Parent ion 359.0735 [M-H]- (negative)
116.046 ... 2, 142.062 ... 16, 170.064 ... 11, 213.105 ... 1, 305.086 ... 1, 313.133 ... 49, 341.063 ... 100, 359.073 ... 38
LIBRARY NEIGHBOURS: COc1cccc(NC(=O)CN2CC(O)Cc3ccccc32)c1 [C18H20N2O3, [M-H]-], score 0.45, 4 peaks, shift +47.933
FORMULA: C14H19BCl2N2O4
FRAGMENTS: 341.063 C14H16BCl2N2O3-
SMILES: CC(C)CC(NC(=O)CNC(=O)c1cc(Cl)ccc1Cl)B(O)O
NAME: Ixazomib
INSTRUMENT: Orbitrap ID-X
COLLISION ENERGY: NCE 15
